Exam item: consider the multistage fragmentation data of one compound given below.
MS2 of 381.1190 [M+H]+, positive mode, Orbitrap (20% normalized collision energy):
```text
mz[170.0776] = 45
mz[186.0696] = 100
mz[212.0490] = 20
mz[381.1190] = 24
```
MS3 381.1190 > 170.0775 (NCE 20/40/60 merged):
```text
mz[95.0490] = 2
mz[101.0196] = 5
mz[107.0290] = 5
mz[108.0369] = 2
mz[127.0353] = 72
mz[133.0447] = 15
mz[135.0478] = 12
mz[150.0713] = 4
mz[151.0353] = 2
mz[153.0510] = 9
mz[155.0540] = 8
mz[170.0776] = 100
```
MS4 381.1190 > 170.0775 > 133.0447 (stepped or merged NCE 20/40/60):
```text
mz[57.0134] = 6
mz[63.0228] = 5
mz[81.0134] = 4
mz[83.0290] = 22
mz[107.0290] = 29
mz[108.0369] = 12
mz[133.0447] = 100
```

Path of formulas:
C17H19F2N4O2S+ -(C8H9N3O2S)-> C9H10F2N+ -(FH4N)-> C9H6F+
Chemical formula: C17H18F2N4O2S
SMILES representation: O=C(Nc1nnc(C2CCOCC2)s1)NC1CC1c1c(F)cccc1F
